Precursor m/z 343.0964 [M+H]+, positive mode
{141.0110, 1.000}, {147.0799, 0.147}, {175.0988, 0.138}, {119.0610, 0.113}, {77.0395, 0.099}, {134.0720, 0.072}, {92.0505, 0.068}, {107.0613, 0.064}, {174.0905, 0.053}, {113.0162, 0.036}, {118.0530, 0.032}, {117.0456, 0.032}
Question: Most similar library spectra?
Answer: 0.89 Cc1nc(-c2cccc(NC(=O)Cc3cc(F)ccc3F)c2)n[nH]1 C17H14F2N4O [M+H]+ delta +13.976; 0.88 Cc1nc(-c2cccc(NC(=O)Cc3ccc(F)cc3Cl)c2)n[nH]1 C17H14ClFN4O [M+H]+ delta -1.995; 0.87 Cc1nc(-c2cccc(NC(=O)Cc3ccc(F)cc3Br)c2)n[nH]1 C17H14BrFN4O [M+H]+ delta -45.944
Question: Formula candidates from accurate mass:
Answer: C10H20ClF4N2O2P (+1.2 ppm), C17H15ClN4O2 (+2.3 ppm), C14H19Cl2F3N2 (+4.0 ppm); 101 CHNOPSFCl formulas within 10 ppm
Question: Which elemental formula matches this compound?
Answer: C17H15ClN4O2
Question: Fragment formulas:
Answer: 141.0110 C7H6ClO+, 113.0162 C6H6Cl+, 92.0505 C6H6N+, 77.0395 C6H5+
Question: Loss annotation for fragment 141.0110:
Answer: C10H10N4O
Question: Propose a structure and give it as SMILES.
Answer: Cc1nc(-c2cccc(NC(=O)Cc3ccc(O)cc3Cl)c2)n[nH]1
Question: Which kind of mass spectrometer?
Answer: Bruker timsTOF Pro 2
Question: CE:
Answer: 60 eV
Question: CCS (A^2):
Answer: 188.8
